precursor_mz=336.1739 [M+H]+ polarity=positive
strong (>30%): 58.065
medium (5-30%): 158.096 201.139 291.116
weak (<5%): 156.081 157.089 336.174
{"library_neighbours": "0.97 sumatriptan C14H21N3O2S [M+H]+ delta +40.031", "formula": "C17H25N3O2S", "fragments": "291.116 C15H19N2O2S+, 201.139 C13H17N2+, 58.065 C3H8N+", "class": "Tryptamines and derivatives", "groups": "tertiary amine, sulfonamide, benzene ring, indole, pyrrolidine", "smiles": "CN(C)CCc1c[nH]c2ccc(CS(=O)(=O)N3CCCC3)cc12", "name": "Almotriptan", "instrument": "Orbitrap ID-X", "collision_energy": "30% (normalized)"}
